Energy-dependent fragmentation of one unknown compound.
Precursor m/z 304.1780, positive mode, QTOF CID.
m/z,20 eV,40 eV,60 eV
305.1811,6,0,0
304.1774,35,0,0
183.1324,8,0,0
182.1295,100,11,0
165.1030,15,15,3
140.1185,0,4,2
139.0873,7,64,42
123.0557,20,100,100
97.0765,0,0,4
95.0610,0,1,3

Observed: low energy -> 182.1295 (C9H16N3O+) base peak; high energy -> 123.0557 (C6H7N2O+) base peak.
{"adduct": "[M+H]+", "fragments": "182.1295 C9H16N3O+; 165.1030 C9H13N2O+; 139.0873 C7H11N2O+; 123.0557 C6H7N2O+", "formula": "C15H21N5O2", "smiles": "Cc1nnc(C2CCCN(C(=O)c3n[nH]c(C)c3C)C2C)o1"}
